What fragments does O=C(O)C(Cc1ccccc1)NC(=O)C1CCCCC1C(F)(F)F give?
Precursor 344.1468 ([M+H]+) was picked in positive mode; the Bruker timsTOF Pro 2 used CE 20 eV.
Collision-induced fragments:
strong (>30%): 120.081 151.073 298.142
medium (5-30%): 166.087 179.068 131.067
weak (<5%): 344.148
CCS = 171.5
